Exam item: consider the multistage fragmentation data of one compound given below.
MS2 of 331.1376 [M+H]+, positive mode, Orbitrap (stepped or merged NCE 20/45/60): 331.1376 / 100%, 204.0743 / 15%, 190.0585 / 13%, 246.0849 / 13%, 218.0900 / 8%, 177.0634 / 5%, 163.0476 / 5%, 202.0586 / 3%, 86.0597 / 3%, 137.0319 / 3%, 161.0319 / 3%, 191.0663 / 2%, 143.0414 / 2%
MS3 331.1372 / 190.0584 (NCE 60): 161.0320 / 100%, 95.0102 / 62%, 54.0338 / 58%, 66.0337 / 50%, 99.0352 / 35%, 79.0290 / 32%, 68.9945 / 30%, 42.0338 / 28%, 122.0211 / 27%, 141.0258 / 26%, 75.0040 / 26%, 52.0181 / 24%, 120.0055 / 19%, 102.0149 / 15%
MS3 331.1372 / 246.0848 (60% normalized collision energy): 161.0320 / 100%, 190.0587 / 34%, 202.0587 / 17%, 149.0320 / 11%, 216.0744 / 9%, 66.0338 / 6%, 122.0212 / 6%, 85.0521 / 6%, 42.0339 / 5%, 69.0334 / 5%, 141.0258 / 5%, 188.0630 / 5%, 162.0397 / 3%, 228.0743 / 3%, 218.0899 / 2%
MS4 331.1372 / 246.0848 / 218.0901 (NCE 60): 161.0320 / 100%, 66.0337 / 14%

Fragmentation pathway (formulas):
C14H18F3N4O2+, minus C7H11NO2 gives C7H7F3N3+
C14H18F3N4O2+, minus C4H7NO gives C10H11F3N3O+, minus CO gives C9H11F3N3+
1. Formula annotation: C14H17F3N4O2
2. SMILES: Cc1nc(N2CCOC(C(=O)NC3CC3)C2)cc(C(F)(F)F)n1
